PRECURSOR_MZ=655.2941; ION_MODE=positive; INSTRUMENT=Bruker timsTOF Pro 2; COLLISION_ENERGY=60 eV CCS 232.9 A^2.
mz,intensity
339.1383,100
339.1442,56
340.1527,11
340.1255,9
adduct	[2M+Na]+
formula	C14H19F3N4O
